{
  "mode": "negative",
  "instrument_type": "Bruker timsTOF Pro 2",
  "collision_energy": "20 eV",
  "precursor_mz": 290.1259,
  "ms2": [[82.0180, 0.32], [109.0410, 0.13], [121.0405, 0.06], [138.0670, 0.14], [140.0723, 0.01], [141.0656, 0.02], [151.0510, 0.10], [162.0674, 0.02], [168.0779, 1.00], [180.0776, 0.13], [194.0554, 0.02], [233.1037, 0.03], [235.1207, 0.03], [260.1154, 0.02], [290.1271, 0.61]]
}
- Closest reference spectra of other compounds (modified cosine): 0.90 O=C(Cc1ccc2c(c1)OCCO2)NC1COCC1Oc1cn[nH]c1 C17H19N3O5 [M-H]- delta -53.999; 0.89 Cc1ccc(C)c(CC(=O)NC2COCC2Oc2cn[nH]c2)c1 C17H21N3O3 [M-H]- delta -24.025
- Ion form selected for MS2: [M-H]-
- Possible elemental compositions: C13H17N5O3 (+0.1 ppm), C10H21ClF3N3O (+2.2 ppm), C9H21F3N3O2P (+2.8 ppm), C8H18ClN9O (+3.1 ppm), C12H22ClN3O3 (-6.2 ppm); 18 CHNOPSFCl formulas within 10 ppm
- Best-fit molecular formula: C13H17N5O3
- Fragment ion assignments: 180.0776 C8H10N3O2-; 168.0779 C7H10N3O2-; 151.0510 C7H7N2O2-; 138.0670 C6H8N3O-; 121.0405 C6H5N2O-; 109.0410 C5H5N2O-
- How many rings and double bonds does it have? 8
- SMILES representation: Cn1ccc(CC(=O)NC2COCC2Oc2cn[nH]c2)n1
- What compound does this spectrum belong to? 2-(1-methyl-1H-pyrazol-3-yl)-N-[(3S,4S)-4-(1H-pyrazol-4-yloxy)oxolan-3-yl]acetamide
